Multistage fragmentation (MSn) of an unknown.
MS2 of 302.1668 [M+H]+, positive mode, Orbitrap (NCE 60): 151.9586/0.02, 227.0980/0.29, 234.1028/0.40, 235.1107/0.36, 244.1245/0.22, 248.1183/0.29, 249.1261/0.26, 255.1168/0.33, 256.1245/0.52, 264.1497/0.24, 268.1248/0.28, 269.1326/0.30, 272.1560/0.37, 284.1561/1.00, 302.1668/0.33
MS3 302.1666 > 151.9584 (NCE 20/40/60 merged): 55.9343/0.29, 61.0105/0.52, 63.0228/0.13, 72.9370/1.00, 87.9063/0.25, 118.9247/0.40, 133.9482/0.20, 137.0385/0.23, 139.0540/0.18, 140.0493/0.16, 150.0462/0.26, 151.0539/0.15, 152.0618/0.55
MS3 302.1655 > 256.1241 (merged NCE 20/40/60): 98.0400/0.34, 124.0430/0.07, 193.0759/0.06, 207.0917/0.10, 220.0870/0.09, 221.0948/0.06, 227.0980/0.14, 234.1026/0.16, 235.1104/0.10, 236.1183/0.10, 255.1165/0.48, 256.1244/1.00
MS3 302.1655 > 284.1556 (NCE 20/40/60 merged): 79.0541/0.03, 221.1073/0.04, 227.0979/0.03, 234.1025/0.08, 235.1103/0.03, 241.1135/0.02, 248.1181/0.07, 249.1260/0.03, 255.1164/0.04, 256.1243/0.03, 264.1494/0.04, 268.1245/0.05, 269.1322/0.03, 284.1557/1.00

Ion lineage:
C17H21FN3O+ -(C2H6O)-> C15H15FN3+
C17H21FN3O+ -(H2O)-> C17H19FN3+
Formula	C17H20FN3O
Name	N-(2,5-dimethylphenyl)-5-fluoro-6-(oxan-4-yl)pyrimidin-4-amine
Smiles	Cc1ccc(C)c(Nc2ncnc(C3CCOCC3)c2F)c1
